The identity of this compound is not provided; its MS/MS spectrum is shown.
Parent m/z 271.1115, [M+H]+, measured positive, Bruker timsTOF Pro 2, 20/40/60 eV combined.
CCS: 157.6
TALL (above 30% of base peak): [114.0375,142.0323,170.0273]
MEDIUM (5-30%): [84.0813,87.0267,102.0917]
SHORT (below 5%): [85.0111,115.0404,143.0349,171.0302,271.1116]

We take [M+H]+, so the intact neutral weighs 271.1115 - 1.0073 = 270.1042 Da.
28 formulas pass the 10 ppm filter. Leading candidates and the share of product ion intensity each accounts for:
C12H18N2O3S +1.5 ppm, 96%
C10H20F2N2S2 +2.3 ppm, 41%
C9H19FN2O4S -2.7 ppm, 45%
C7H19ClN6OS +4.7 ppm, 45%
C10H15FN6S -7.7 ppm, 41%
Formula C12H18N2O3S matches the most product ion signal (+1.5 ppm, 5 rings plus double bonds).
Can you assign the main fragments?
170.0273 C7H8NO2S+, loss of C5H11NO
142.0323 C6H8NOS+, loss of C6H11NO2
114.0375 C5H8NS+, loss of C7H11NO3
102.0917 C5H12NO+, loss of C7H7NO2S
84.0813 C5H10N+, loss of C7H9NO3S; tetrahydropyridinium (piperidine type)
Bond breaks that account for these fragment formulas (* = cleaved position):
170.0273 *C(=O)Cn1c(C)c(C)sc1=O
142.0323 *Cn1c(C)c(C)sc1=O
102.0917 *N1CCCC(O)C1
84.0813 *C1CCCN(*)C1
It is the C12H18N2O3S compound drawn as Cc1sc(=O)n(CC(=O)N2CCCC(O)C2)c1C.
